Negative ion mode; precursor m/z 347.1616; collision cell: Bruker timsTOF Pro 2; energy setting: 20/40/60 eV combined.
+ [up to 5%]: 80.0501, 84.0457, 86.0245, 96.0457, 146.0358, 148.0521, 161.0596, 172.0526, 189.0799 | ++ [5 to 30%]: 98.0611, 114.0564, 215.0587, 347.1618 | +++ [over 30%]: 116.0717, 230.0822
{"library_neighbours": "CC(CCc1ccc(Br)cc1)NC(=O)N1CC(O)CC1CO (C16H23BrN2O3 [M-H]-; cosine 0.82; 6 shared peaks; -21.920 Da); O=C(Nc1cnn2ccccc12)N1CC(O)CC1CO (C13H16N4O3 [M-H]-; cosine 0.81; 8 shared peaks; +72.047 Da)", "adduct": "[M-H]-", "candidate_formulas": "C18H24N2O5 (+1.0 ppm), C20H26FO2P (+9.9 ppm), C21H26F2S (-9.9 ppm); 55 CHNOPSFCl formulas within 10 ppm", "formula": "C18H24N2O5", "fragments": "230.0822 C13H12NO3-; 215.0587 C12H9NO3-; 116.0717 C5H10NO2-; 114.0564 C5H8NO2-; 98.0611 C5H8NO-", "smiles": "COc1ccc2oc(C(C)NC(=O)N3CC(O)CC3CO)c(C)c2c1"}
